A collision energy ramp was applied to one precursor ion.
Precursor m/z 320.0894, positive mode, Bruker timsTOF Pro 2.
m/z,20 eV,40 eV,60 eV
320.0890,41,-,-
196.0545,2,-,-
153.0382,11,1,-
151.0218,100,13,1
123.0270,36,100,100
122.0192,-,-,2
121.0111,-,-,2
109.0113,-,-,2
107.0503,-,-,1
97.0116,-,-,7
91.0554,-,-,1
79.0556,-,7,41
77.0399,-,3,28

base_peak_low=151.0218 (C8H7OS+); base_peak_high=123.0270 (C7H7S+)
What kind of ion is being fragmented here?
[M+H]+
Fragment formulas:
153.0382 C8H9OS+; 151.0218 C8H7OS+; 123.0270 C7H7S+
Top-ranked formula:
C15H17N3OS2
Annotated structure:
O=C(c1sccc1C1CC1)N1CCN(c2nccs2)CC1
